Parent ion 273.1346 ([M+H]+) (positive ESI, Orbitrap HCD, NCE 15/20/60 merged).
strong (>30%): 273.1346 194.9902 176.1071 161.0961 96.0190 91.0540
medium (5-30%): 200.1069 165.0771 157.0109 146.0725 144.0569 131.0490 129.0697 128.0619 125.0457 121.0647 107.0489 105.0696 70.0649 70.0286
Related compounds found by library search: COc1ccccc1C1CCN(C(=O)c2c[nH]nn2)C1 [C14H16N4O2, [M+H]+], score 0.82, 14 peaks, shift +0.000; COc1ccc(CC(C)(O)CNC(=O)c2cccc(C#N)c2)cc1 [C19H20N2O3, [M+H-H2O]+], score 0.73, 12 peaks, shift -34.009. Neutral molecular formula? C14H16N4O2. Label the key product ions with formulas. 176.1071 C11H14NO+; 161.0961 C11H13O+; 96.0190 C3H2N3O+. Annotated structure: COc1ccc(C2CCN(C(=O)c3cn[nH]n3)C2)cc1.
